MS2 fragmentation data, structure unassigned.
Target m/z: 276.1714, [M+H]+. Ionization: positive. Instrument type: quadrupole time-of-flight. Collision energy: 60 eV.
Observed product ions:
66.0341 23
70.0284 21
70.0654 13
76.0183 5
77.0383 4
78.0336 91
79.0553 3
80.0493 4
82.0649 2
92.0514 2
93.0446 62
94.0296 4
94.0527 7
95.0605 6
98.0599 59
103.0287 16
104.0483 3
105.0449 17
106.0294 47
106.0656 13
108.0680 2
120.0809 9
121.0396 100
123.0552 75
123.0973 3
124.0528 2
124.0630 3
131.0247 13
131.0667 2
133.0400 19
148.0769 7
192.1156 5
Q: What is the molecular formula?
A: C15H21N3O2
Q: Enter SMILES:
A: CC(C)(C)C(=O)Nc1ccc(C(=O)N2CCCC2)cn1
